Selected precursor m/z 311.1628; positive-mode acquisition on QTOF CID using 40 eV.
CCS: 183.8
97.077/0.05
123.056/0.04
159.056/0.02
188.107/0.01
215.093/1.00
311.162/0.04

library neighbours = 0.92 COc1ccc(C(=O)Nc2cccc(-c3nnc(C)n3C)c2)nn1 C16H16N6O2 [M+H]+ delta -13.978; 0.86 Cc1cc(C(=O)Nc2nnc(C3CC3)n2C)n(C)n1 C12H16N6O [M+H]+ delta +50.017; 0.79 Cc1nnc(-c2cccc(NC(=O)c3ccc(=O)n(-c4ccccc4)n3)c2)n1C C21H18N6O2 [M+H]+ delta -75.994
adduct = [M+H]+
formula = C16H18N6O
smiles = c1ccc(-c2nnc(C)n2C)cc1NC(=O)c1cc(C)nn1C
